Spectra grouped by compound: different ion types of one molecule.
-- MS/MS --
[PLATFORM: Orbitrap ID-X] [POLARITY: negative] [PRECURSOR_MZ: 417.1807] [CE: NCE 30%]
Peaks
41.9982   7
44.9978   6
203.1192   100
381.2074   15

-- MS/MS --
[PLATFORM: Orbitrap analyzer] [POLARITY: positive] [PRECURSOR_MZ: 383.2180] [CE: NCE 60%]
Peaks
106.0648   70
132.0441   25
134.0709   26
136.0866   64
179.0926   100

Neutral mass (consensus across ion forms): 382.2113 from 417.1807 as [M+Cl]-, 382.2107 from 383.2180 as [M+H]+
Formula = C20H26N6O2
Fragments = from the [M+H]+ precursor, 179.0926 C8H11N4O+, 136.0866 C7H10N3+, 134.0709 C7H8N3+, 132.0441 C8H6NO+, 106.0648 C7H8N+
Smiles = Cc1nnc2n1CC(NC(=O)Nc1cccc(CN3CCCCC3=O)c1)CC2
